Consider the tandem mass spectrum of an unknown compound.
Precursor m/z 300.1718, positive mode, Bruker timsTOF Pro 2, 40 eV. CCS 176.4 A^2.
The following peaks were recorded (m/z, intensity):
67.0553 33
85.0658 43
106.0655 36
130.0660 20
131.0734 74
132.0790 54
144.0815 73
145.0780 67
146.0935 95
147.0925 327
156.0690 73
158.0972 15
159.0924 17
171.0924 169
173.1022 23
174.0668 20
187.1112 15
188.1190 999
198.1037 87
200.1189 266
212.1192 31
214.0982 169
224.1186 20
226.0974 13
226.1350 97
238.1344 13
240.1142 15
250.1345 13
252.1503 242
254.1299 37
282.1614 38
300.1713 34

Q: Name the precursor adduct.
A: [M+H]+
Q: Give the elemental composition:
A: C17H21N3O2
Q: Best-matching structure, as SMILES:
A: Cc1ccc(-n2nc(NC(=O)C3CCCOC3)cc2C)cc1
Q: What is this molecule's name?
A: N-[5-methyl-1-(4-methylphenyl)-1H-pyrazol-3-yl]oxane-3-carboxamide
